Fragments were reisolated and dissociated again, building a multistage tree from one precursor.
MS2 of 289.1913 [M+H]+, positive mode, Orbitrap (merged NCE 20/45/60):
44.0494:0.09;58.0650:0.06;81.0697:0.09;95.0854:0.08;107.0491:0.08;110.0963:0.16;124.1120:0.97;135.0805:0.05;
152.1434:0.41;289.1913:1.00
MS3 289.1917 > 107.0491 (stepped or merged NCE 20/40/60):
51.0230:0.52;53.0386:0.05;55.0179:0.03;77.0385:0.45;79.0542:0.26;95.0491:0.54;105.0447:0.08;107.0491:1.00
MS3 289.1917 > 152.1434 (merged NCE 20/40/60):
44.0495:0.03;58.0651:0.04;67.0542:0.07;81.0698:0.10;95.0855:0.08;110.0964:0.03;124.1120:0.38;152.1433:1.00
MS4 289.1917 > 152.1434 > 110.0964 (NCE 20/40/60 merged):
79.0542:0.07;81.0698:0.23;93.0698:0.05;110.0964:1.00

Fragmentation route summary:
C17H25N2O2+ -(C10H18N2O)-> C7H7O+
C17H25N2O2+ -(C7H7NO2)-> C10H18N+ -(C3H6)-> C7H12N+
What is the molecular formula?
C17H24N2O2
Report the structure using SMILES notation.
C(CCOc1ccc(C(N)=O)cc1)N1CC2CCCC2C1
